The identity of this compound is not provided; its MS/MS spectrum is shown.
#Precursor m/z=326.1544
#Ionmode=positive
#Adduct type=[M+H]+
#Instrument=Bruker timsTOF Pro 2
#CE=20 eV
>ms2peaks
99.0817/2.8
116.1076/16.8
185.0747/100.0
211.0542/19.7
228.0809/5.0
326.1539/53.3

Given [M+H]+, one obtains M = 326.1544 - 1.0073 = 325.1471 Da.
Accurate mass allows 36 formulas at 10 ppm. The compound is C15H23N3O3S (+3.4 ppm, 6 rings plus double bonds).
With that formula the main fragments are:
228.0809 C9H14N3O2S+, loss of C6H10O
211.0542 C9H11N2O2S+, loss of C6H13NO
185.0747 C8H13N2OS+, loss of C7H11NO2
116.1076 C6H14NO+, loss of C9H10N2O2S
We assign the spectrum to 1-(3-methyloxan-3-yl)-3-[5-(oxan-4-yl)-1,3-thiazol-2-yl]urea, formula C15H23N3O3S, SMILES CC1(NC(=O)Nc2ncc(C3CCOCC3)s2)CCCOC1.
